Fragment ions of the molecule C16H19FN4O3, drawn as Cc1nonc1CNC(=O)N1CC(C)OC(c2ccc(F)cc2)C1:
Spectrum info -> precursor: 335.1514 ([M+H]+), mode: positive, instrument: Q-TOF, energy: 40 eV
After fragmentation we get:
strong (>30%): 178.1036 123.0613 136.0567
medium (5-30%): 109.0456 146.0534 103.0549 149.0691 148.0566 137.0643 196.1142 161.0773 135.0559
Collision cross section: 181.7
